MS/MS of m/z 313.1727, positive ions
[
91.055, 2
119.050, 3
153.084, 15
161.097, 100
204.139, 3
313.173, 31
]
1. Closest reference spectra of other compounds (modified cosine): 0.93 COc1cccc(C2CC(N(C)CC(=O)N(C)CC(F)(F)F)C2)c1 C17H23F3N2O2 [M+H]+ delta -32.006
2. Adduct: [M+H]+
3. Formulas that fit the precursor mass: C18H26ClFO (-0.6 ppm), C16H22F2N2O2 (+1.6 ppm), C19H24N2S (-1.9 ppm); 26 CHNOPSFCl formulas within 10 ppm
4. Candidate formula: C16H22F2N2O2
5. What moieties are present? amide; methoxy; tertiary amine; benzene ring
6. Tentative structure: COc1cccc(C2CC(N(C)CC(=O)NCC(F)F)C2)c1
7. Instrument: Bruker timsTOF Pro 2
8. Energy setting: 20 eV
9. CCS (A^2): 180.7
